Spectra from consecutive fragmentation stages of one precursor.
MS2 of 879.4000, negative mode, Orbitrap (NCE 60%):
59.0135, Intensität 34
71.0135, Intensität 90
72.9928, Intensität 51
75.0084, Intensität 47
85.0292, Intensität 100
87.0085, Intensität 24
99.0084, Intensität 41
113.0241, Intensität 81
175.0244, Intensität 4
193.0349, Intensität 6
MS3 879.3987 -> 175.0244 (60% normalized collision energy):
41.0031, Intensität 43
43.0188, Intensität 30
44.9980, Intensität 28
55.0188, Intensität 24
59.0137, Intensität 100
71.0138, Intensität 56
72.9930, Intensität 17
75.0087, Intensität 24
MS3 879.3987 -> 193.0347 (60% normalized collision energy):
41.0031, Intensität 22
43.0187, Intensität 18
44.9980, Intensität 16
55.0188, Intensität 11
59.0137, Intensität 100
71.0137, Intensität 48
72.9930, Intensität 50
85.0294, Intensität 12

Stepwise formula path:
C44H63O18- -(C38H56O12)-> C6H7O6-
C44H63O18- -(C38H54O11)-> C6H9O7-
ADDUCT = [M-H]-
FORMULA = C44H64O18
SMILES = CC(=O)OC1CC(C)(C(=O)O)CC2C3=CC(=O)C4C5(C)CCC(OC6OC(C(=O)O)C(O)C(O)C6OC6OC(C(=O)O)C(O)C(O)C6O)C(C)(C)C5CCC4(C)C3(C)CCC12C
NAME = 22-Acetoxyglycyrrhizin
REPORTED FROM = Glycyrrhiza inflata, Glycyrrhiza uralensis, among others
